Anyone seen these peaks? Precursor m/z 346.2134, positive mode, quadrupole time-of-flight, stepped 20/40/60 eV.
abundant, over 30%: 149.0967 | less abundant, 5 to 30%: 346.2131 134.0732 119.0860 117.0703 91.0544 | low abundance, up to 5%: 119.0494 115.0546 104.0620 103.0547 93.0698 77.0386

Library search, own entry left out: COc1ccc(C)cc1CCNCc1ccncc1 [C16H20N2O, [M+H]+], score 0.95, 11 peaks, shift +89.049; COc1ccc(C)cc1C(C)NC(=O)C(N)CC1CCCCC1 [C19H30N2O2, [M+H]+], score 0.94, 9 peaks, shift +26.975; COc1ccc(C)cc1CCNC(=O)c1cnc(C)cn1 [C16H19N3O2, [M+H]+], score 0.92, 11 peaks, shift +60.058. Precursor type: [M+H]+. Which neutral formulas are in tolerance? C19H27N3O3 (+2.6 ppm), C19H27F4N (-5.3 ppm), C17H26F3N3O (+9.6 ppm); 27 CHNOPSFCl formulas within 10 ppm. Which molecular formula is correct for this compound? C19H27N3O3. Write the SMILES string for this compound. CCc1cc(OC)ccc1CN1CC(N2CC(C(=O)NC)CC2=O)C1.
